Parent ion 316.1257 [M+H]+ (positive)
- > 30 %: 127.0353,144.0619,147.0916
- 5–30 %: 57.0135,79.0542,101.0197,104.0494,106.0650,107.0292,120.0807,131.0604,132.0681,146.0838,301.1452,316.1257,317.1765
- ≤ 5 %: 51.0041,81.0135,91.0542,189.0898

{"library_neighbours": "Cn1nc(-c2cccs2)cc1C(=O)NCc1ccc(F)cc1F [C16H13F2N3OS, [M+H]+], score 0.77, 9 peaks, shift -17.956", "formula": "C17H15F2N3O", "fragments": "147.0916 C9H11N2+; 144.0619 C7H8F2N+; 132.0681 C8H8N2+; 131.0604 C8H7N2+; 127.0353 C7H5F2+; 107.0292 C7H4F+; 106.0650 C7H8N+; 104.0494 C7H6N+", "diagnostic_ions": "91.0542 = benzyl/tropylium", "smiles": "Cn1cc(NC(=O)NCc2c(F)cccc2F)c2ccccc21", "instrument": "Orbitrap ID-X, MSn scans merged into one pseudo-MS2", "collision_energy": "NCE 20/30/40/60 merged"}
